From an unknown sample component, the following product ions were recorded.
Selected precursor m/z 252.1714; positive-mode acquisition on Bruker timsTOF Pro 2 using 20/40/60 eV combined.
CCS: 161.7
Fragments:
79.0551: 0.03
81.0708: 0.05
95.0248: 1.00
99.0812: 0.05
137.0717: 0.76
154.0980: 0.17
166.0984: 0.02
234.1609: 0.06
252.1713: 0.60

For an [M+H]+ ion, the uncharged species has mass 252.1714 - 1.0073 = 251.1641 Da.
The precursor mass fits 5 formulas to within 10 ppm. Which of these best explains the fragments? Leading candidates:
C10H22FN3O3 -1.6 ppm, 6%
C13H21N3O2 +3.0 ppm, 100%
C11H26NO3P -3.6 ppm, 96%
C12H26ClNO2 -4.3 ppm, 86%
C8H22ClN7 +6.4 ppm, 86%
Formula C13H21N3O2 matches the most product ion signal (+3.0 ppm, 5 rings plus double bonds).
Assign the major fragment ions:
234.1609 C13H20N3O+, loss of water (H2O)
154.0980 C7H12N3O+, loss of C6H10O
137.0717 C7H9N2O+, loss of C6H13NO
99.0812 C6H11O+, loss of C7H11N3O
95.0248 C4H3N2O+, loss of C9H19NO
Pretty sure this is N-[(oxan-2-yl)methyl]-1-(propan-2-yl)-1H-pyrazole-3-carboxamide, C13H21N3O2, SMILES CC(C)n1ccc(C(=O)NCC2CCCCO2)n1.
